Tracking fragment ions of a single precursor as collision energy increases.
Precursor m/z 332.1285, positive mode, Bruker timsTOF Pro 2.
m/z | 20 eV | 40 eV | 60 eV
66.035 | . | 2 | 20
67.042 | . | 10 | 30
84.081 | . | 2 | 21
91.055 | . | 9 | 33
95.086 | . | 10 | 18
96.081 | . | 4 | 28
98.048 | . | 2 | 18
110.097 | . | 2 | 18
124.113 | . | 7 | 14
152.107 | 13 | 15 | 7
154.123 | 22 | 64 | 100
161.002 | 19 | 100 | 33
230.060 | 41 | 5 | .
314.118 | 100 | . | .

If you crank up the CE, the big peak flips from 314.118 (C13H20N3O4S+) to 154.123 (C9H16NO+).
Adduct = [M+H]+
Fragments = 314.118 C13H20N3O4S+; 230.060 C8H12N3O3S+; 161.002 C4H5N2O3S+; 154.123 C9H16NO+; 152.107 C9H14NO+; 124.113 C8H14N+; 110.097 C7H12N+; 98.048 C4H6N2O+
Formula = C13H21N3O5S
Smiles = C(CC(=O)O)CC1CCCCN1S(=O)(=O)c1c(N)noc1C
